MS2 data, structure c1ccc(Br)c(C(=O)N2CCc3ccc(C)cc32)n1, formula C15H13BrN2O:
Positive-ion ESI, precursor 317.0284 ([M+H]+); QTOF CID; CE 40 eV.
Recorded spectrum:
# strong [>30%]
155.9446
# medium [5-30%]
132.0813 133.0885 183.9401
# weak [<5%]
117.0581 173.9553
